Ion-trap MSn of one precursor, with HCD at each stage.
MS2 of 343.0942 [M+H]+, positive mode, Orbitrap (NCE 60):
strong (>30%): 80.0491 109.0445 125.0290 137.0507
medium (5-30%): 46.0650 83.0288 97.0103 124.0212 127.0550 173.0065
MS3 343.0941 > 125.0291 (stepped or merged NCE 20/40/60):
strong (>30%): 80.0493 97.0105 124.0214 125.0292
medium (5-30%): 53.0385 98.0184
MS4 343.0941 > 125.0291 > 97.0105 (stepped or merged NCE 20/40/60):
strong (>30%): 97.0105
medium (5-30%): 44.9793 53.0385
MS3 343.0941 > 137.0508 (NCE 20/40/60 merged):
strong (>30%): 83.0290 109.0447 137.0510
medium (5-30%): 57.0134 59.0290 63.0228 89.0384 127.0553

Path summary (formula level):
C15H20FN2O2S2+ -(C9H13FNO2S)-> C6H7NS+ -(CH2N)-> C5H5S+
Question: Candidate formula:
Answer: C15H19FN2O2S2
Question: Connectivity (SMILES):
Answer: Cc1cc(S(=O)(=O)NCC(c2ccsc2)N(C)C)ccc1F
